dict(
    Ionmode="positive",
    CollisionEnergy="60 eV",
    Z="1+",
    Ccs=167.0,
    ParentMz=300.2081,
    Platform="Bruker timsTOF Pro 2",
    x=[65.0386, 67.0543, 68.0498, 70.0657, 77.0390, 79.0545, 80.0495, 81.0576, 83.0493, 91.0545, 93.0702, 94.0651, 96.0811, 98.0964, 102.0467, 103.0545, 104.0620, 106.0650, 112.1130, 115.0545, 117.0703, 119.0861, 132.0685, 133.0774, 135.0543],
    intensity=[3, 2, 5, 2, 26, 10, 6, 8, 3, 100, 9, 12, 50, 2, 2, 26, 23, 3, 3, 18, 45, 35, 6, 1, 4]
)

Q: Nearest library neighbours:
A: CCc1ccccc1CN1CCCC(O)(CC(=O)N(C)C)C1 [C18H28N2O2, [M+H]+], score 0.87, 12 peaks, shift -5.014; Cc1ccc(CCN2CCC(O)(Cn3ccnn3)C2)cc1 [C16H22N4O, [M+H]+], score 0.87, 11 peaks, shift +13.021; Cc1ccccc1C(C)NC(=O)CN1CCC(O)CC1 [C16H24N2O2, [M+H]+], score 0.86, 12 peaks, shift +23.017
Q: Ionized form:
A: [M+H]+
Q: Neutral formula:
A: C18H25N3O
Q: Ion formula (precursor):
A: C18H26N3O+
Q: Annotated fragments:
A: 117.0703 C9H9+; 96.0811 C6H10N+; 91.0545 C7H7+
Q: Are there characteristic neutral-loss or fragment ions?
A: 91.0545 = benzyl/tropylium, 77.0390 = phenyl
Q: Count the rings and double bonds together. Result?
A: 8
Q: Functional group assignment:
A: tertiary amine, benzene ring, piperidine
Q: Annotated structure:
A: o1nc(Cc2ccccc2CC)nc1CC1CCN(C)CC1
